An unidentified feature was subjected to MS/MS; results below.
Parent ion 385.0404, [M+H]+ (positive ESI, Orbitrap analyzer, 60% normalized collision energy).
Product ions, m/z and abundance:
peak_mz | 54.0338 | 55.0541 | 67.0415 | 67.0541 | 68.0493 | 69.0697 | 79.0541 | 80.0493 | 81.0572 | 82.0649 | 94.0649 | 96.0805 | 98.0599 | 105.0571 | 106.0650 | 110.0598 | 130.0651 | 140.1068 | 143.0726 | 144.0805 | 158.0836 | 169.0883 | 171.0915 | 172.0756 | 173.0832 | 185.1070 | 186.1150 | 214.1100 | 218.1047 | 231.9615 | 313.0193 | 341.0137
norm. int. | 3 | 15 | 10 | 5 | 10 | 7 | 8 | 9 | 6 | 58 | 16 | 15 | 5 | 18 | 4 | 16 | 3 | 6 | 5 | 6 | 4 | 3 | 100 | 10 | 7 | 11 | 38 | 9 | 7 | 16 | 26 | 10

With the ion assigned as [M+H]+, the free molecule has mass 385.0404 - 1.0073 = 384.0331.
Allowing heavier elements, C15H17IN2O2 fits at -0.9 ppm (RDBE 8).
Diagnostic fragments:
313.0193 C12H14IN2+, loss of C3H4O2
186.1150 C12H14N2+, loss of C3H4IO2
171.0915 C11H11N2+, loss of C4H7IO2
105.0571 C7H7N+, loss of C8H11INO2
82.0649 C5H8N+, loss of C10H10INO2
All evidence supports C15H17IN2O2 with the connectivity O=C1C(N2CCOCC2)=CCCN1c1ccc(I)cc1.
